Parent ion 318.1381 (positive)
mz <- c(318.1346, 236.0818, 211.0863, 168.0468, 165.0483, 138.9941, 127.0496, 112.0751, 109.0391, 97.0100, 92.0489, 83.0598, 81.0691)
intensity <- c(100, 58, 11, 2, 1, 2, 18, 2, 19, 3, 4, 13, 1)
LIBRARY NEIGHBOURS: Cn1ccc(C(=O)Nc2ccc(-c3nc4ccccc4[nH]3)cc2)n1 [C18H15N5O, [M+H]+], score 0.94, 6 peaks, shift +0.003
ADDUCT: [M+H]+
FORMULA: C15H19N5OS
FRAGMENTS: 109.0391 C5H5N2O+, 92.0489 C6H6N+, 83.0598 C4H7N2+
SMILES: c1nnc(N2CCC(COc3ccc(C4CC4)nn3)CC2)s1
INSTRUMENT: Orbitrap ID-X
COLLISION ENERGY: NCE 20/45/60 merged
